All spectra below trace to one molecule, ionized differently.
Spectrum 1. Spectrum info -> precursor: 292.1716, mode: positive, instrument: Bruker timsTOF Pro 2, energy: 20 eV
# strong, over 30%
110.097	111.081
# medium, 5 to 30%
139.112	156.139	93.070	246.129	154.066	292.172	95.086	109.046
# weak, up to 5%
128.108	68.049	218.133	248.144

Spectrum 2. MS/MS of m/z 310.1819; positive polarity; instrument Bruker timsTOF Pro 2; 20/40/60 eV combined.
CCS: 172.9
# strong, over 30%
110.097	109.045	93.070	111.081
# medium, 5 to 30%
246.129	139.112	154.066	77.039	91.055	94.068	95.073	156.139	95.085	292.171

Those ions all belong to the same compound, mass 309.1749 from 292.1716 as [M+H-H2O]+; 309.1746 from 310.1819 as [M+H]+.
What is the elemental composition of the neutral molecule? C17H24FNO3
Label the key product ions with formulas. from the [M+H-H2O]+ precursor, 156.139 C9H18NO+, 139.112 C9H15O+, 111.081 C7H11O+, 110.097 C7H12N+, 93.070 C7H9+
Write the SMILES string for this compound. CCOC1CC(O)(CNC(=O)Cc2cccc(F)c2)C1(C)C
